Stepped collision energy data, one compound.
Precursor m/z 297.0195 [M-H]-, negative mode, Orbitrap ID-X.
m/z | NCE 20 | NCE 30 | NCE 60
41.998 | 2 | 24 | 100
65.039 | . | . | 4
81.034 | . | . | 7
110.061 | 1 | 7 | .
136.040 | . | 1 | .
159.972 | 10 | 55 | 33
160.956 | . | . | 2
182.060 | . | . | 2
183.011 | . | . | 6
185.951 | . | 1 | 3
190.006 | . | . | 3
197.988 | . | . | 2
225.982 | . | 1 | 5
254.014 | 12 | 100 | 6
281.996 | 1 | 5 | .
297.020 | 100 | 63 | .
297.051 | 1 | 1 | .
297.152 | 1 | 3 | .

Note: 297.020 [C13H11Cl2N2O2-] is the top peak at low CE, replaced by 41.998 [CNO-] once the energy is high.
FRAGMENTS	254.014 C12H10Cl2NO-; 159.972 C6H4Cl2N-; 41.998 CNO-
FORMULA	C13H12Cl2N2O2
SMILES	C1CC1C1(C)NC(=O)N(c2cc(Cl)cc(Cl)c2)C1=O
